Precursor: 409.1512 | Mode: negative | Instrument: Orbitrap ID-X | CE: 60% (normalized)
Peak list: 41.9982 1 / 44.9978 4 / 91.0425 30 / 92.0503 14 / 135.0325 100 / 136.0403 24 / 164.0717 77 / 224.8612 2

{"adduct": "[M+HCOO]-", "formula": "C20H20N4O3", "fragments": "164.0717 C9H10NO2-, 135.0325 C7H5NO2-, 91.0425 C6H5N-", "rdbe": "13", "groups": "ester, urea, benzene ring, pyrazole", "smiles": "CCOC(=O)c1ccc(NC(=O)NCc2ccc(-n3cccn3)cc2)cc1"}
